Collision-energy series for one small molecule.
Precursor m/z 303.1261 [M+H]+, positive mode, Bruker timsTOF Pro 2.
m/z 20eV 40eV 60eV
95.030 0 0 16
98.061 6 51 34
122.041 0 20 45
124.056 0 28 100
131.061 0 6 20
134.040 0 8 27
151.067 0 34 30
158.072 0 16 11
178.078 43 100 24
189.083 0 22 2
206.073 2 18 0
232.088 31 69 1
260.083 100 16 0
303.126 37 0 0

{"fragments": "260.083 C13H11FN3O2+; 232.088 C12H11FN3O+; 206.073 C10H9FN3O+; 178.078 C9H9FN3+; 158.072 C9H8N3+; 98.061 C5H8NO+; 95.030 C6H4F+", "formula": "C15H15FN4O2", "smiles": "CN1CC(C(=O)Nc2cnn(-c3ccccc3F)c2)CC1=O", "name": "N-[1-(2-fluorophenyl)-1H-pyrazol-4-yl]-1-methyl-5-oxopyrrolidine-3-carboxamide"}
